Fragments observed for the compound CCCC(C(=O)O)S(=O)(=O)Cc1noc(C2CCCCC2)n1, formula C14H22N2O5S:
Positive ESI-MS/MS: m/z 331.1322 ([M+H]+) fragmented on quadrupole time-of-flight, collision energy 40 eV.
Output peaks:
81.071 21 C6H9+
83.086 999 C6H11+
95.086 49
135.105 36
165.103 199 C9H13N2O+
166.110 145 C9H14N2O+
